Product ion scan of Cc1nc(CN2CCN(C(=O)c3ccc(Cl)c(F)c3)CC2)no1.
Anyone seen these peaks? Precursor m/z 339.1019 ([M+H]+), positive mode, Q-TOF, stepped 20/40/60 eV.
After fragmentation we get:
strong (>30%): 156.9855 [C7H3ClFO+] 255.0703 [C12H13ClFN2O+] 128.9898 [C6H3ClF+]
medium (5-30%): 200.0268 [C9H8ClFNO+]
weak (<5%): 226.0435 [C11H10ClFNO+] 98.0840 [C5H10N2+] 339.1018 [C15H17ClFN4O2+] 227.0443 108.9866 202.0282 256.0665 226.0400
